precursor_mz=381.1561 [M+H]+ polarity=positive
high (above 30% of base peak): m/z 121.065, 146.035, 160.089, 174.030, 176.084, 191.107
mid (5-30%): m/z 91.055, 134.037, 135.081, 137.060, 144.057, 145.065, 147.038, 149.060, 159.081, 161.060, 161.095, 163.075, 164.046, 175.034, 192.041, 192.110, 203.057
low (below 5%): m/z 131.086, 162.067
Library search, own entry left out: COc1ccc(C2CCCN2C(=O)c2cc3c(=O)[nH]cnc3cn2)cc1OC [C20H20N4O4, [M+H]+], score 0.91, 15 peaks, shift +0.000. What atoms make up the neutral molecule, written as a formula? C20H20N4O4. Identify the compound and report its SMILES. COc1ccc(OC)c(C2CCCN2C(=O)c2cc3c(=O)[nH]cnc3cn2)c1. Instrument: Bruker timsTOF Pro 2. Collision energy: 40 eV. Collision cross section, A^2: 184.1.
